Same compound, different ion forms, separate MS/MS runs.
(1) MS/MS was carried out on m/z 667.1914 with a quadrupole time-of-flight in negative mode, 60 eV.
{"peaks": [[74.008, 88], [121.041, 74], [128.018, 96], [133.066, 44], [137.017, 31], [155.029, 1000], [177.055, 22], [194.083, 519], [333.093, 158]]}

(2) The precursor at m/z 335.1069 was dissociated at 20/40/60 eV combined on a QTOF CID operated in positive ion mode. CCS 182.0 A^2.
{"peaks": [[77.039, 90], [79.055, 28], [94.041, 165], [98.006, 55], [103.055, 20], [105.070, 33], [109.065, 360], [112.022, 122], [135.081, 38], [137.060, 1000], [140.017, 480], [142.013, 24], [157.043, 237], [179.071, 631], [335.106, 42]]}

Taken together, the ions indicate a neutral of 334.0993 from 667.1914 as [2M-H]-, 334.0996 from 335.1069 as [M+H]+.
So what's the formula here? C16H18N2O4S
Give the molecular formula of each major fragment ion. from the [2M-H]- precursor, 194.083 C10H12NO3-, 155.029 C6H7N2OS-, 137.017 C6H5N2S-, 133.066 C9H9O-
Putative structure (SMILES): COc1ccc(C(CC(=O)O)NC(=O)CCc2nccs2)cc1
